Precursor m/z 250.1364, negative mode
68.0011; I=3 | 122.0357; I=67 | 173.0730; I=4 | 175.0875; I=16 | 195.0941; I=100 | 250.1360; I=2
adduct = [M-H]-
formula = C13H18FN3O
fragments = 195.0941 C10H12FN2O-; 175.0875 C10H11N2O-; 173.0730 C10H9N2O-; 122.0357 C5H4N3O-
smiles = Cc1cc(NC(=O)C23CCC(F)(CC2)CC3)[nH]n1
instrument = Bruker timsTOF Pro 2
collision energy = 60 eV
ccs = 161.3
